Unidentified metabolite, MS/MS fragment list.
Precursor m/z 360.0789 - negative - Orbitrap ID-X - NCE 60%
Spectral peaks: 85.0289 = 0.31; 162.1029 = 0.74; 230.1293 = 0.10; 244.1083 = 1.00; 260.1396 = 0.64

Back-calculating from [M+Cl]-, 360.0789 - 34.9694 yields a neutral mass of 325.1095 Da.
For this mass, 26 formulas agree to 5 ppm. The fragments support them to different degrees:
C14H19N3O4S -0.4 ppm, 100%
C12H13F2N7O2 -1.2 ppm, 73%
C13H17FN5O2P -2.7 ppm, 77%
C9H14F3N7O3 -4.7 ppm, 73%
Peak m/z 260.1396 is consistent with C14H18N3O2-, a subformula of C14H19N3O4S but not of C13H17FN5O2P.
Highest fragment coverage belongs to C14H19N3O4S, which deviates by -0.4 ppm and has RDBE 7.
Here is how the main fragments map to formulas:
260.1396 C14H18N3O2-, loss of ClHO2S
244.1083 C13H14N3O2-, loss of CH5ClO2S
230.1293 C13H16N3O-, loss of CH3ClO3S
162.1029 C9H12N3-, loss of C5H7ClO4S
85.0289 C4H5O2-, loss of C10H14ClN3O2S
These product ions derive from Cc1cc2c(cc1NC(=O)C1CCOC1)N(C)S(=O)(=O)N2C, molecular formula C14H19N3O4S.
